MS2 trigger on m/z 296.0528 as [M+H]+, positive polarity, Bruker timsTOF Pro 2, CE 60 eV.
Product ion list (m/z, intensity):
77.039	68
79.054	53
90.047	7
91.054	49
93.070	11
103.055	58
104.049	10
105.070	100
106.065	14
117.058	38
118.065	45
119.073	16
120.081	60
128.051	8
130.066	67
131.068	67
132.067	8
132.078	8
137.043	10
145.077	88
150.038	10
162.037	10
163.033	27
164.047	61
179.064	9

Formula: C12H13N3O2S2
Smiles: Cc1cccc(C)c1Nc1nnc(SCC(=O)O)s1
